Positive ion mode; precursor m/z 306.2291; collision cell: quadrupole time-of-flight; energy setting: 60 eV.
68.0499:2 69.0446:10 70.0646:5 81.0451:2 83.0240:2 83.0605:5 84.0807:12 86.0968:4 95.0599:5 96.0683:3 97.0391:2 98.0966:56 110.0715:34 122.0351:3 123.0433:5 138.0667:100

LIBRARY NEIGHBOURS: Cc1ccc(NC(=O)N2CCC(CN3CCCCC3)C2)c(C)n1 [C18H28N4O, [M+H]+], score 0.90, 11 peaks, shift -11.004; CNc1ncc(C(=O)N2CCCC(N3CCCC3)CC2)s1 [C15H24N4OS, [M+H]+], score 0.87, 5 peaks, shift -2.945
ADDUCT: [M+H]+
NEUTRAL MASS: 305.2216
FORMULA: C16H27N5O
FRAGMENTS: 138.0667 C6H8N3O+; 123.0433 C5H5N3O+; 110.0715 C5H8N3+; 98.0966 C6H12N+; 95.0599 C5H7N2+; 84.0807 C5H10N+; 70.0646 C4H8N+; 69.0446 C3H5N2+
DIAGNOSTIC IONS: 84.0807 = tetrahydropyridinium (piperidine type); 70.0646 = pyrrolinium (proline/pyrrolidine immonium)
SMILES: Cc1cc(NC(=O)N2CCC(CN3CCCCC3)C2)nn1C
NAME: N-(1,5-dimethyl-1H-pyrazol-3-yl)-3-[(piperidin-1-yl)methyl]pyrrolidine-1-carboxamide
